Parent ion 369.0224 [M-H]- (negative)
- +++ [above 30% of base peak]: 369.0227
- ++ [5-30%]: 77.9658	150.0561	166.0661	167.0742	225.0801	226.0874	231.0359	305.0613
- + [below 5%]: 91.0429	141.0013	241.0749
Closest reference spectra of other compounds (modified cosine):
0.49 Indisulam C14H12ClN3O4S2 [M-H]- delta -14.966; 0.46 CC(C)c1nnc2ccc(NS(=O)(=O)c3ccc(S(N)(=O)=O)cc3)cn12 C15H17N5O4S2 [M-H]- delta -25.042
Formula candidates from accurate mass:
C14H14N2O6S2 (+0.9 ppm), C13H16ClFO7S (+2.0 ppm), C8H15F4N4O2PS2 (-3.6 ppm), C10H18Cl2F2N2O4S (-9.6 ppm); 196 CHNOPSFCl formulas within 10 ppm
Molecular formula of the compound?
C14H14N2O6S2
Enter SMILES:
c1ccc(C(=O)OC)cc1NS(=O)(=O)c1ccc(S(N)(=O)=O)cc1
Name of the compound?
methyl 3-(4-sulfamoylbenzenesulfonamido)benzoate
Which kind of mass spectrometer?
Bruker timsTOF Pro 2
Collision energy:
20/40/60 eV combined
Collision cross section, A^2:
182.2
